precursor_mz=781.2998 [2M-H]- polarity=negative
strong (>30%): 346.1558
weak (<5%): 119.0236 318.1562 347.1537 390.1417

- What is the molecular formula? C22H21N3O4
- Annotated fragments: 346.1558 C21H20N3O2-
- Does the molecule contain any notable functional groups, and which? carboxylic acid; amide; benzene ring; morpholine; pyrazole
- Canonical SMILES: CC1(c2ccccc2)CN(C(=O)c2cc(C(=O)O)nn2-c2ccccc2)CCO1
- Instrument: Bruker timsTOF Pro 2
- Energy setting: 40 eV
- CCS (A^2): 264.6
